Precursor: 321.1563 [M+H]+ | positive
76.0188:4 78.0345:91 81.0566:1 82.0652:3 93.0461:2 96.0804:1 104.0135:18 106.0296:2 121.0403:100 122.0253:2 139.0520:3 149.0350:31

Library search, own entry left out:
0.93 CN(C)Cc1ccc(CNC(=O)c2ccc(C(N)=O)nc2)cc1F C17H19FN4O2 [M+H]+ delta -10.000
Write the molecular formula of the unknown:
C15H20N4O4
Fragment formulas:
149.0350 C7H5N2O2+; 121.0403 C6H5N2O+; 78.0345 C5H4N+
rdbe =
8
Output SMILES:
CCN(CC(=O)O)C1CC(NC(=O)c2ccc(C(N)=O)nc2)C1
Which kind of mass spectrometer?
Bruker timsTOF Pro 2
CE:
60 eV
Collision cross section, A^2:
186.4
